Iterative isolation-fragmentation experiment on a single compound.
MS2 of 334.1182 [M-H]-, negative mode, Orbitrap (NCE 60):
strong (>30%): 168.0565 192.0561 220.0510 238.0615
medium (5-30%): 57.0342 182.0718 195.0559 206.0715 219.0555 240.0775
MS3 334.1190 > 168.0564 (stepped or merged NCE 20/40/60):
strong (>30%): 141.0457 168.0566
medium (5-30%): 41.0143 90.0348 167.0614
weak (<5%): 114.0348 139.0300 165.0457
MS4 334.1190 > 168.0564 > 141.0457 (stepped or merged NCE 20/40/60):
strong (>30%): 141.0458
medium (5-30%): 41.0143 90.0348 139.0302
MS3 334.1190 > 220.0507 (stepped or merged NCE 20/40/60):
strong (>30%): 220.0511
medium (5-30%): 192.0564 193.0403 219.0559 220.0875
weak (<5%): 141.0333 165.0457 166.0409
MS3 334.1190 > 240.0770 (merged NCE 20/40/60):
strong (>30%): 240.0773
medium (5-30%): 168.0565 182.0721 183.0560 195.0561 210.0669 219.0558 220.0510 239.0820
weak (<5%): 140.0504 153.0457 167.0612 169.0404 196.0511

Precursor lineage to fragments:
C19H16N3O3- -(C6H10O2)-> C13H6N3O-
C19H16N3O3- -(C6H6O)-> C13H10N3O2-
FORMULA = C19H17N3O3
CLASS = Organoheterocyclic compounds > Diazanaphthalenes > Benzodiazines
SMILES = Cc1ccc(CNc2ncnc3ccc(-c4ccc(CO)o4)cc23)o1
